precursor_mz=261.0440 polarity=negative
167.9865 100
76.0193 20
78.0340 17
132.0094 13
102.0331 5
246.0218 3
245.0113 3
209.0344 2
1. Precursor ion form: [M-H]-
2. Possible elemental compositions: C13H11ClN2O2 (+1.4 ppm), C10H15Cl2F3 (+3.8 ppm), C9H17Cl2FO3 (-9.9 ppm); 40 CHNOPSFCl formulas within 10 ppm
3. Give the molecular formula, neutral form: C13H11ClN2O2
4. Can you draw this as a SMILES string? COc1cc(NC(=O)c2cccnc2)ccc1Cl
5. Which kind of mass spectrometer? Bruker timsTOF Pro 2
6. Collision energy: 60 eV
7. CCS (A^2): 158.2
